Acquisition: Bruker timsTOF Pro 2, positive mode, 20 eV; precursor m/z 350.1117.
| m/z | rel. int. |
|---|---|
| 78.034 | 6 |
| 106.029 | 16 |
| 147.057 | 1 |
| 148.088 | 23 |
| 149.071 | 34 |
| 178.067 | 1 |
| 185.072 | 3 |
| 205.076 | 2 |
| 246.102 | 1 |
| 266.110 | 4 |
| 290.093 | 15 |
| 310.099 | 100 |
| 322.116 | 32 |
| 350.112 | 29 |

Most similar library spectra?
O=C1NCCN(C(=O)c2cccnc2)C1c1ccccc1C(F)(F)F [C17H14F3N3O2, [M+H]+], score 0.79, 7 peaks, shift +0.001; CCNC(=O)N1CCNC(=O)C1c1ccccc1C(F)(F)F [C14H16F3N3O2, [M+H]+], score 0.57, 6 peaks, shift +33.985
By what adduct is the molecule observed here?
[M+H]+
Possible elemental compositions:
C17H14F3N3O2 (+1.8 ppm), C14H18F3N3O2S (-7.9 ppm), C8H18ClF2N7O4 (-9.3 ppm); 88 CHNOPSFCl formulas within 10 ppm
What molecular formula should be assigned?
C17H14F3N3O2
For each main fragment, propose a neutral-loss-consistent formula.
322.116 C16H15F3N3O+; 310.099 C17H13FN3O2+; 149.071 C8H9N2O+
Which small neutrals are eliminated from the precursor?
CO (carbon monoxide) to 322.116
Predicted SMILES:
C(F)(F)(F)c1ccccc1C1C(=O)NCCN1C(=O)c1ccccn1
